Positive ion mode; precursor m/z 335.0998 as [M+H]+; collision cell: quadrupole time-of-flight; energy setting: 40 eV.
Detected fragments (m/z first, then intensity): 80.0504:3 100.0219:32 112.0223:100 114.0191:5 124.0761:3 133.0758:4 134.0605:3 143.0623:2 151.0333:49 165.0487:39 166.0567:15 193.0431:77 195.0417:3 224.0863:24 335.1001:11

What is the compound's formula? C15H18N4OS2. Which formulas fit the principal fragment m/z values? 193.0431 C9H9N2OS+; 151.0333 C7H7N2S+; 112.0223 C5H6NS+. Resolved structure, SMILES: Cc1cn2c(CCC(=O)N(C)CCc3nccs3)csc2n1.
